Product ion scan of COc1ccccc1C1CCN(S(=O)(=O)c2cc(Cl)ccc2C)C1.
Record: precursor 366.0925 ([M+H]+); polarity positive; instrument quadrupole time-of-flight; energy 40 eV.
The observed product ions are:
|MZ|Rel. Int. [%]|
|-----|-----|
|125.0157|100|
|161.0966|56|
|91.0545|24|
|146.0728|22|
|188.9777|16|
|121.0651|15|
|119.0496|11|
